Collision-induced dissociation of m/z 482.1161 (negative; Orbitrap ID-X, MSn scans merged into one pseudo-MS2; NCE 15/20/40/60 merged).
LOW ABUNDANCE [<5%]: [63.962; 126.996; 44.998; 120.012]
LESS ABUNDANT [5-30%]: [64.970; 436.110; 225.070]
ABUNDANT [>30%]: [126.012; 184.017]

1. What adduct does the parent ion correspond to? [M+HCOO]-
2. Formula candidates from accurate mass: C12H26Cl2FN7O3S (0.0 ppm), C20H24ClN3O4S (+0.7 ppm), C23H21Cl2N5 (+1.1 ppm), C22H15N9S (+1.8 ppm), C12H18F6N7O2P (+3.5 ppm); 122 CHNOPSFCl formulas within 5 ppm
3. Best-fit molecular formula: C20H24ClN3O4S
4. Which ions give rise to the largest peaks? 436.110 C20H23ClN3O4S-; 225.070 C10H13N2O2S-; 184.017 C8H7ClNO2-; 64.970 HO2S-; 63.962 O2S-
5. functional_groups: amide; aniline nitrogen; sulfonamide; benzene ring; piperazine; aryl chloride
6. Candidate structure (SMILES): O=C(COc1ccc(Cl)cc1)NCCS(=O)(=O)N1CCN(c2ccccc2)CC1
